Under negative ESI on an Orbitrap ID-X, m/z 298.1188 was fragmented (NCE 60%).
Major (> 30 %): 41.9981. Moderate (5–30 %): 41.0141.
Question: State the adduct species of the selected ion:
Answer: [M-H]-
Question: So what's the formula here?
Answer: C11H18ClN7O
Question: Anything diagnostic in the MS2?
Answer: 41.9981 = cyanate
Question: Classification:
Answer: Diazines / Pyrazines
Question: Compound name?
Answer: EIPA
Question: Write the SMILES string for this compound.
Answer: CCN(c1nc(N)c(C(=O)N=C(N)N)nc1Cl)C(C)C
